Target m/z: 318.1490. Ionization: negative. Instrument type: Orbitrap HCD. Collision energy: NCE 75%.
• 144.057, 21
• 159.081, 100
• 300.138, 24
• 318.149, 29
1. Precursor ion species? [M-H]-
2. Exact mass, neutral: 319.1572
3. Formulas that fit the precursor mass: C11H19F2N7O2 (-1.7 ppm), C14H18FN7O (+1.8 ppm), C21H21NO2 (-3.0 ppm); 14 CHNOPSFCl formulas within 5 ppm
4. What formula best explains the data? C21H21NO2
5. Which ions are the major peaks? 300.138 C21H18NO-
6. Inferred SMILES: Cc1cc(C)c(-c2c(O)c3cccc4c3n(c2=O)CCC4)c(C)c1
